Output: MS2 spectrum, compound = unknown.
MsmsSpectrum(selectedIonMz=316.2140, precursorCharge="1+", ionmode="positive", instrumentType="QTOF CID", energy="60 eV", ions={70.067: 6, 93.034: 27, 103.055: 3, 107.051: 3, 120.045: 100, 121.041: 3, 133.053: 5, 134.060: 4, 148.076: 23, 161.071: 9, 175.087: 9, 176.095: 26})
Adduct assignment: [M+H]+
Assigned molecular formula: C17H25N5O
Structural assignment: CC(C)c1nnc(CN2CCN(c3ccc(O)cc3)CC2)n1C
